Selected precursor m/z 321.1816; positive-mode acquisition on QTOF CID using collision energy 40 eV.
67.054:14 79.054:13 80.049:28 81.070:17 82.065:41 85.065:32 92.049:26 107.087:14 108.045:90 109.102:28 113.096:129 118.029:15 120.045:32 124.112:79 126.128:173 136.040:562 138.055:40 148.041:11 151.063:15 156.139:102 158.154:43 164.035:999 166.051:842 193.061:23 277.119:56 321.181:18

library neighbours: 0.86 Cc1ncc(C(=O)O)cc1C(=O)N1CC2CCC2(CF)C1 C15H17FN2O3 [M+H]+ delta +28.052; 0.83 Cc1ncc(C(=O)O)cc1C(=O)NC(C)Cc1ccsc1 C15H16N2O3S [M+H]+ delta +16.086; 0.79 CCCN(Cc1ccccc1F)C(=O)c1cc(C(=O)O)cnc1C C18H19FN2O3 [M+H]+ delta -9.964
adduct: [M+H]+
formula: C17H24N2O4
precursor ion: C17H25N2O4+
fragments: 166.051 C8H8NO3+; 164.035 C8H6NO3+; 156.139 C9H18NO+; 136.040 C7H6NO2+; 126.128 C8H16N+; 124.112 C8H14N+; 113.096 C7H13O+; 108.045 C6H6NO+
smiles: CCCC1(COC)CCCN1C(=O)c1cc(C(=O)O)cnc1C
